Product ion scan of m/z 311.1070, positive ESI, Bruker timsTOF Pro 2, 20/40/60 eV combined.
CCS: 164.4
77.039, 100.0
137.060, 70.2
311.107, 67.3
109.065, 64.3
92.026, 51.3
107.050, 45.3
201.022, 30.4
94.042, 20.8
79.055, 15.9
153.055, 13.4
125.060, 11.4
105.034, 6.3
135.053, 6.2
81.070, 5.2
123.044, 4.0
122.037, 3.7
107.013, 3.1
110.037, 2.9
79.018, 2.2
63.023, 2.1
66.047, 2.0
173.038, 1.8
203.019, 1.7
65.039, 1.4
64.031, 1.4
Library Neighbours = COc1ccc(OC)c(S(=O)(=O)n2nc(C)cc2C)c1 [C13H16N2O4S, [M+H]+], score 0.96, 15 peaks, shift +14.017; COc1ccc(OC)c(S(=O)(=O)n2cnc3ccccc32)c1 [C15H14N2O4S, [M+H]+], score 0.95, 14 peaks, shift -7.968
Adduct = [M+H]+
Neutral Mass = 310.0987
Formula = C14H18N2O4S
Fragments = 137.060 C8H9O2+, 109.065 C7H9O+, 107.050 C7H7O+, 92.026 C6H4O+, 77.039 C6H5+
Smiles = COc1ccc(OC)c(S(=O)(=O)n2ccnc2C(C)C)c1
